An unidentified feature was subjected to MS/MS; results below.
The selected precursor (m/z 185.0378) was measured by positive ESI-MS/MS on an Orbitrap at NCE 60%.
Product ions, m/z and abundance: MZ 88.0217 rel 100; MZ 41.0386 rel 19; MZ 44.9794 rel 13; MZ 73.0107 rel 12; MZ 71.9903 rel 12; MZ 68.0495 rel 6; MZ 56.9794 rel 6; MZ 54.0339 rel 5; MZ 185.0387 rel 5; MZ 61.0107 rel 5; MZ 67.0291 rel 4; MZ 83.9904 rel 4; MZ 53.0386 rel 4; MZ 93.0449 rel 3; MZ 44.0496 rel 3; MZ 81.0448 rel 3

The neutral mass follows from [M+H]+ as 185.0378 - 1.0073 = 184.0305 Da.
5 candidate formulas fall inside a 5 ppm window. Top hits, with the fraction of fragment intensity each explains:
C7H8N2O2S -0.7 ppm, 100%
C6H10ClFO3 +1.5 ppm, 10%
C5H2F2N6 -2.0 ppm, 2%
C5H10FO4P +2.4 ppm, 11%
C7H5F5 -3.4 ppm, 11%
Anyone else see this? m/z 54.0339 fits C3H4N+ from C7H8N2O2S but nothing from C7H5F5.
Selected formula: C7H8N2O2S (error -0.7 ppm, RDBE 5).
Main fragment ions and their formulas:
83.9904 C3H2NS+, loss of C4H7NO2
54.0339 C3H4N+, loss of C4H5NO2S
41.0386 C3H5+, loss of C4H4N2O2S
Parts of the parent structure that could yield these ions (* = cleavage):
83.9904 *c1csc(*)n1
54.0339 *NC1CC1
Conclusion: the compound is c1(C(=O)O)csc(NC2CC2)n1, formula C7H8N2O2S.
